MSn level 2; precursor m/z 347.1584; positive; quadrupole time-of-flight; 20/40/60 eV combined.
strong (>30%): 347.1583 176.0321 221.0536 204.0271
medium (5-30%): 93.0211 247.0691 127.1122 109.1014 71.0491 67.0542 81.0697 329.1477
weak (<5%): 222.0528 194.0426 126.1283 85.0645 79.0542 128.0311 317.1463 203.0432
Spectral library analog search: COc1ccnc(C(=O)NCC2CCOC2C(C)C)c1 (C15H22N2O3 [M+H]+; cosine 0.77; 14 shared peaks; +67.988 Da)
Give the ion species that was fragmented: [M+H]+
Formula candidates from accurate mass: C16H21F3N2O3 (+2.0 ppm), C11H22ClF3N6O (+4.5 ppm), C9H24FN6O5P (-5.4 ppm), C24H20F2 (-6.3 ppm), C15H23FN2O6 (-8.4 ppm); 67 CHNOPSFCl formulas within 10 ppm
Which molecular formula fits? C16H21F3N2O3
Label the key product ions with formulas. 247.0691 C10H10F3N2O2+, 221.0536 C8H8F3N2O2+, 204.0271 C8H5F3NO2+, 176.0321 C7H5F3NO+, 93.0211 C5H3NO+
Product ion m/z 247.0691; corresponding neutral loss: C6H12O
Deduced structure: CC(CCC1CCCO1)NC(=O)c1cccc(OCC(F)(F)F)n1
